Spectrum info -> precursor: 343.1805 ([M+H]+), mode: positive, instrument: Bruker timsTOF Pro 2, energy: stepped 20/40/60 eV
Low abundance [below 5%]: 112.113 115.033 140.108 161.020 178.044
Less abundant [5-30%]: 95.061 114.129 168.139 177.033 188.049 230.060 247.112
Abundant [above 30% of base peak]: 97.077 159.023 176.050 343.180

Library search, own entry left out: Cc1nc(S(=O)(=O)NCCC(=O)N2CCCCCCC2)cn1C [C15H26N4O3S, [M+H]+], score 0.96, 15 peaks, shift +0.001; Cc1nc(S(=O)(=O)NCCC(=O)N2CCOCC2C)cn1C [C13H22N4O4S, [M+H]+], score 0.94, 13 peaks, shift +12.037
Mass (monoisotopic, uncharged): 342.1726
Best-fit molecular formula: C15H26N4O3S
For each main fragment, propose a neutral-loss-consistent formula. 247.112 C10H19N2O3S+, 230.060 C8H12N3O3S+, 168.139 C10H18NO+, 114.129 C7H16N+, 97.077 C5H9N2+, 95.061 C5H7N2+
To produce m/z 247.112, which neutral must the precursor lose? C5H8N2
Canonical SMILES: CCC1CCCCN1C(=O)CCNS(=O)(=O)c1cn(C)c(C)n1
Title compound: N-[3-(2-ethylpiperidin-1-yl)-3-oxopropyl]-1,2-dimethyl-1H-imidazole-4-sulfonamide
